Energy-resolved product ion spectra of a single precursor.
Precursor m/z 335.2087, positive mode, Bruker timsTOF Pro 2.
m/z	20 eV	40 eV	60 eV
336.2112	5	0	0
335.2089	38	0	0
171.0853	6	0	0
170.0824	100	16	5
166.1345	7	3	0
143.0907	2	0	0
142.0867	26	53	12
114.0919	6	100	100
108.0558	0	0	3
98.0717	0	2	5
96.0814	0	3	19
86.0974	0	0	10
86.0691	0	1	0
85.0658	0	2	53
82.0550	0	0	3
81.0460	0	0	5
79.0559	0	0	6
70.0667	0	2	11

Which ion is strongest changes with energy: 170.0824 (C8H12NO3+) at the low end, 114.0919 (C6H12NO+) at the high end.
Selected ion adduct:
[M+H]+
Which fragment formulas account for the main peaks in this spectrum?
170.0824 C8H12NO3+; 142.0867 C7H12NO2+; 114.0919 C6H12NO+; 96.0814 C6H10N+; 86.0974 C5H12N+; 85.0658 C5H9O+; 70.0667 C4H8N+
Which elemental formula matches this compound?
C17H26N4O3
Which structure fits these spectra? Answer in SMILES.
Cc1c(NC(=O)CN2CCCCC(O)C2=O)cnn1C1CCCC1
Chemical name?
N-(1-cyclopentyl-5-methyl-1H-pyrazol-4-yl)-2-(3-hydroxy-2-oxoazepan-1-yl)acetamide
